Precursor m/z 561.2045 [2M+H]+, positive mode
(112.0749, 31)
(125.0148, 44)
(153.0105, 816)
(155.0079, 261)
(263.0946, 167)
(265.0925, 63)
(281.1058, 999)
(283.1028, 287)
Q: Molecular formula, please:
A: C14H17ClN2O2
Q: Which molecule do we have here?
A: 3-chloro-2-methyl-N-{[(2R)-6-oxopiperidin-2-yl]methyl}benzamide
Q: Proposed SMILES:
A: Cc1c(Cl)cccc1C(=O)NCC1CCCC(=O)N1
Q: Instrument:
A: Bruker timsTOF Pro 2
Q: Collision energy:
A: 20/40/60 eV combined
Q: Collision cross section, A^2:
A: 226.3
